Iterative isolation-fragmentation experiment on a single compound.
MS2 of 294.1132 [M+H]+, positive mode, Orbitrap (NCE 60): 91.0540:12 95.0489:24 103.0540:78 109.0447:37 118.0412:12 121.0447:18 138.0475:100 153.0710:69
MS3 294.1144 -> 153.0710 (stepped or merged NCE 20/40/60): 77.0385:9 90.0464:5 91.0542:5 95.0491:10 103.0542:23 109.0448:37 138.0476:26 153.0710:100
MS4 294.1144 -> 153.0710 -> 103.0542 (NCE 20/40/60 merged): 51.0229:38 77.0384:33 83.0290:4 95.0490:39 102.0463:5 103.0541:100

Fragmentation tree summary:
C15H17FNO4+ -(C6H7NO3)-> C9H10FO+ -(CH3FO)-> C8H7+
{"formula": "C15H16FNO4", "smiles": "COc1ccc(C(C)NCc2ccc(C(=O)O)o2)cc1F"}
